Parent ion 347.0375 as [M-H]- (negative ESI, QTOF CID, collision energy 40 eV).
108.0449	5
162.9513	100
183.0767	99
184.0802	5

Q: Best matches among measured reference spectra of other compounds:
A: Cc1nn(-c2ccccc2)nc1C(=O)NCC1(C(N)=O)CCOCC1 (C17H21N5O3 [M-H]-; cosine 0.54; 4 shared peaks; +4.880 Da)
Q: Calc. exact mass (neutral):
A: 348.0444
Q: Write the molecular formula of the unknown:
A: C14H15Cl2FN2O3
Q: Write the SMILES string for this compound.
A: Clc1cc(Cl)c(F)cc1C(=O)NCC1(C(N)=O)CCOCC1
